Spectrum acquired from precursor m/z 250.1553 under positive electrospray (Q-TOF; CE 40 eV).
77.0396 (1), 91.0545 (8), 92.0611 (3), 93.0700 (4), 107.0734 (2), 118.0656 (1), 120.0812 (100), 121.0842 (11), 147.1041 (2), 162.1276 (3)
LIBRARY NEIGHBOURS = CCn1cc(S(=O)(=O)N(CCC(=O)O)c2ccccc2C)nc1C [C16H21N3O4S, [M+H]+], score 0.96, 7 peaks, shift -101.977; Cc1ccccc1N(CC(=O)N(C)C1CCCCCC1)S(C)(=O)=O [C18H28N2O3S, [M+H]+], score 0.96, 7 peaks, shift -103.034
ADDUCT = [M+H]+
CANDIDATE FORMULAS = C13H19N3O2 (+1.2 ppm), C8H20ClN7 (+4.6 ppm), C11H24NO3P (-5.4 ppm), C12H24ClNO2 (-6.2 ppm); 5 CHNOPSFCl formulas within 10 ppm
FORMULA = C13H19N3O2
PRECURSOR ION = C13H20N3O2+
FRAGMENTS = 120.0812 C8H10N+, 93.0700 C7H9+, 91.0545 C7H7+
RDBE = 6
GROUPS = amide, imide, aniline nitrogen, urea, benzene ring
SMILES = Cc1ccccc1N(CC(=O)NC(N)=O)C(C)C
